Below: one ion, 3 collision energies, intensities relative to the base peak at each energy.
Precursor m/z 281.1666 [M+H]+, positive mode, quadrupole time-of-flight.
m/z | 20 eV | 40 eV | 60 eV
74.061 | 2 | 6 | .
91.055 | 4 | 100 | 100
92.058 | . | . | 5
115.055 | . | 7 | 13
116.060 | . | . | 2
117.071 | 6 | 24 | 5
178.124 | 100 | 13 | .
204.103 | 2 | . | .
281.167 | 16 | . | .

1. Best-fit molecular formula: C15H21FN2O2
2. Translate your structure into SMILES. O=C(NCCCF)N1CCOC(Cc2ccccc2)C1
